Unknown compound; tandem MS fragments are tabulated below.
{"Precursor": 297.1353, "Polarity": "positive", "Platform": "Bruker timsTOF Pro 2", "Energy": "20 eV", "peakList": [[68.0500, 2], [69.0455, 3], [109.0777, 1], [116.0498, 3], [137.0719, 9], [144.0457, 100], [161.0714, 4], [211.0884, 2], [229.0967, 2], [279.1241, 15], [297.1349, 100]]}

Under [M+H]+, neutral M equals 297.1353 - 1.0073 = 296.1280 Da.
Against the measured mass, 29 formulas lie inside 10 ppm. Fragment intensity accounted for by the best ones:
C8H18ClFN8O +1.4 ppm, 90%
C13H17FN4O3 -1.5 ppm, 98%
C16H16N4O2 +2.4 ppm, 100%
C14H21N2O3P -3.2 ppm, 98%
C9H13FN10O +7.6 ppm, 100%
Rather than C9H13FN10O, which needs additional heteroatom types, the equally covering C16H16N4O2 is selected (+2.4 ppm, RDBE 11).
Main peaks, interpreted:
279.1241 C16H15N4O+, loss of water (H2O)
161.0714 C9H9N2O+, loss of C7H8N2O
144.0457 C9H6NO+, loss of C7H11N3O
137.0719 C7H9N2O+, loss of C9H8N2O
69.0455 C3H5N2+, loss of C13H12N2O2
Each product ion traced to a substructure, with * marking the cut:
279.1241 *C1CC(NC(=O)c2cccc(CC#N)c2)C1n1cccn1
161.0714 *NC(=O)c1cccc(CC#N)c1
144.0457 *C(=O)c1cccc(CC#N)c1
137.0719 *C1CC(O)C1n1cccn1
Output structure N#CCc1cccc(C(=O)NC2CC(O)C2n2cccn2)c1, formula C16H16N4O2.
Stereo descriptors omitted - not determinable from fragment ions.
